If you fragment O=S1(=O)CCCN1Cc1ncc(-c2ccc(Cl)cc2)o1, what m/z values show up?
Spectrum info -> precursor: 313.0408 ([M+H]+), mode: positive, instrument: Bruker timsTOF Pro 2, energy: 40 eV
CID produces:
101.039  2
102.047  4
137.016  100
138.995  3
192.022  11 C10H7ClNO+
